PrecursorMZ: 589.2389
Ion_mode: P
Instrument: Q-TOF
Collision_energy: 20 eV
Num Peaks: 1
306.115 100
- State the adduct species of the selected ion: [2M+Na]+
- Formula: C12H15F2N5O
